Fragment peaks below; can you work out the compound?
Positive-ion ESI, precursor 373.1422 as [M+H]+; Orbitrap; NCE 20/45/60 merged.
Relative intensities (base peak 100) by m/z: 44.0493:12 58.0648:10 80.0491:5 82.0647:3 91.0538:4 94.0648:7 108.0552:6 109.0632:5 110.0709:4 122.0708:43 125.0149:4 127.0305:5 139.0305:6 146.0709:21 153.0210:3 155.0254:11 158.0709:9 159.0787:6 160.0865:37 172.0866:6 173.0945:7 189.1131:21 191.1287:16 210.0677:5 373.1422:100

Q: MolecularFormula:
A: C19H21ClN4O2
Q: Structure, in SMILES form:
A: Cc1cc(OCC(=O)N2CC3CN(c4ncccn4)CC3C2)ccc1Cl
